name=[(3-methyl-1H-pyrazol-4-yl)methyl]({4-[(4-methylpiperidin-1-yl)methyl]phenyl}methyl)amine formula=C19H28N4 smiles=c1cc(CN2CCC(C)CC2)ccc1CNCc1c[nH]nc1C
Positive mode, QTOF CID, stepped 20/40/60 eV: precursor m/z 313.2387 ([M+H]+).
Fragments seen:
68.050	31	C4H6N+
77.039	39	C6H5+
91.055	52	C7H7+
93.070	93	C7H9+
95.061	999	C5H7N2+
105.070	53	C8H9+
119.073	34	C8H9N+
120.081	338	C8H10N+
132.081	33	C9H10N+
185.108	32	C12H13N2+
187.124	56	C12H15N2+
214.134	183	C13H16N3+
313.239	930	C19H29N4+
